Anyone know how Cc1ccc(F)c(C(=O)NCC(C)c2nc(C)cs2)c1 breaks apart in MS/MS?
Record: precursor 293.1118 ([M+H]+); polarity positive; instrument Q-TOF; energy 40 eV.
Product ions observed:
140.054 999
137.041 287
109.045 69
142.050 49
73.011 43
112.022 25
CCS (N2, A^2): 165.9
